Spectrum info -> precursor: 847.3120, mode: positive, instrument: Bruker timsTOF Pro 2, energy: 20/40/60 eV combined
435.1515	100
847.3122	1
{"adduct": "[2M+Na]+", "neutral_mass": "412.1610", "formula": "C20H23F3N2O4", "precursor_ion": "C40H46F6N4NaO8+"}
